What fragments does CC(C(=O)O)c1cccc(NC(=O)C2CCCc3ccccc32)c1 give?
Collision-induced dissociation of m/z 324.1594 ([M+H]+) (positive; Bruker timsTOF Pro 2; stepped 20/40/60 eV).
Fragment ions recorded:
91.0544 / 23 "C7H7+", 116.0623 / 4 "C9H8+", 120.0811 / 26 "C8H10N+", 122.0966 / 5 "C8H12N+", 129.0701 / 18 "C10H9+", 131.0859 / 64 "C10H11+", 278.1543 / 100 "C19H20NO+", 324.1591 / 7 "C20H22NO3+"
CCS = 177.8
